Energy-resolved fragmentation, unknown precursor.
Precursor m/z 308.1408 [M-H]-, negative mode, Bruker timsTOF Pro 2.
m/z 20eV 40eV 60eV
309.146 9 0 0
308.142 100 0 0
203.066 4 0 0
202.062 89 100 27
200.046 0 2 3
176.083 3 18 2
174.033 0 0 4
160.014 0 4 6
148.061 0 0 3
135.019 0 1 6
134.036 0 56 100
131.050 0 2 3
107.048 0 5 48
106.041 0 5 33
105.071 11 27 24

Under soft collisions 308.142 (C18H18N3O2-) leads; under hard collisions 134.036 (C6H4N3O-) leads.
- Annotated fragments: 202.062 C10H8N3O2-, 176.083 C9H10N3O-, 134.036 C6H4N3O-, 106.041 C5H4N3-, 105.071 C8H9-
- Which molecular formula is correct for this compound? C18H19N3O2
- Translate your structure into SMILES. Cc1ccccc1CC(=O)Nc1ccc(NC(=O)C2CC2)nc1
- Assigned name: N-{5-[2-(2-methylphenyl)acetamido]pyridin-2-yl}cyclopropanecarboxamide
